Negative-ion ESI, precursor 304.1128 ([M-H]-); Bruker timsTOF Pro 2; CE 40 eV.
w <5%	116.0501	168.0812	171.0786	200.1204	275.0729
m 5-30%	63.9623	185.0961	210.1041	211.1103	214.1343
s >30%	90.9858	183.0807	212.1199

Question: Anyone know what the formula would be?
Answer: C15H19N3O2S
Question: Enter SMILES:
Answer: CCC(c1ccccc1)c1nnc2n1CCS(=O)(=O)CC2
